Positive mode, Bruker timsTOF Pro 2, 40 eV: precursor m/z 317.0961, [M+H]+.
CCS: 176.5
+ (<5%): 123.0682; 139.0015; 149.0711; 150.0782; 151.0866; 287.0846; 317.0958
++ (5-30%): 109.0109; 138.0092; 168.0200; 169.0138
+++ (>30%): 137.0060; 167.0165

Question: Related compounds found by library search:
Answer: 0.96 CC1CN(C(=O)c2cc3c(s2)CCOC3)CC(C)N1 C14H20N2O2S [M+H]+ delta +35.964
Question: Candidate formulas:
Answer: C16H16N2O3S (+2.1 ppm), C21H13FO2 (-3.6 ppm), C14H18FO5P (+3.9 ppm), C13H18Cl2N4O (+9.7 ppm); 64 CHNOPSFCl formulas within 10 ppm
Question: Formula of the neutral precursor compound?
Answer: C16H16N2O3S
Question: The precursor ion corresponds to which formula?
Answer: C16H17N2O3S+
Question: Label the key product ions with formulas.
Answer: 287.0846 C15H15N2O2S+, 167.0165 C8H7O2S+, 137.0060 C7H5OS+, 109.0109 C6H5S+
Question: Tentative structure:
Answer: Cc1cnc2c(c1)N(C(=O)c1cc3c(s1)CCOC3)CCO2
